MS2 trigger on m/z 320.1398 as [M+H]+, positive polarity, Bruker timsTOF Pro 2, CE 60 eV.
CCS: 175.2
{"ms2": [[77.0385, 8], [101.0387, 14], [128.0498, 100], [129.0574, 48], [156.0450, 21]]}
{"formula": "C19H17N3O2", "smiles": "CNC(=O)c1cccc(NC(=O)c2ccc3ncccc3c2)c1C"}
